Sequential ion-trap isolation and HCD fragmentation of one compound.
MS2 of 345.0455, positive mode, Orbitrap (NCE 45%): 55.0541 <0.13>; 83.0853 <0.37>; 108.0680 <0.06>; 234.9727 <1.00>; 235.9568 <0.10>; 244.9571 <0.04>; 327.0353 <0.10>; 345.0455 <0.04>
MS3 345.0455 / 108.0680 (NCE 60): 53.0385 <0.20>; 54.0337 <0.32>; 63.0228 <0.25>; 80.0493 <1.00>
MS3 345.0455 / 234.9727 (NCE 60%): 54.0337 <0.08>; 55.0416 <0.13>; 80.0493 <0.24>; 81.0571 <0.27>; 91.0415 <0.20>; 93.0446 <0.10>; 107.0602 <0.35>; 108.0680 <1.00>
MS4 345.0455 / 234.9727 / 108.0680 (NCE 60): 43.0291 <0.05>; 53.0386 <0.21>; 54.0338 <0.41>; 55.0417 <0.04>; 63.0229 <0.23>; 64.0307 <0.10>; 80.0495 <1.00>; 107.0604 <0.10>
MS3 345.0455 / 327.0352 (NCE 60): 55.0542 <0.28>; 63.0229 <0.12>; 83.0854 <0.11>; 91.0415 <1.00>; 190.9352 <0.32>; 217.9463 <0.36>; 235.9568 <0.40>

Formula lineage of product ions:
C13H18IN2O+, minus C7H10IO gives C6H8N2+
C13H18IN2O+, minus C7H10O gives C6H8IN2+, minus I gives C6H8N2+
C13H18IN2O+, minus H2O gives C13H16IN2+
ADDUCT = [M+H]+
FORMULA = C13H17IN2O
SMILES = Cc1nc(NC(=O)C2CCCCC2)ccc1I
NAME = N-(5-iodo-6-methylpyridin-2-yl)cyclohexanecarboxamide
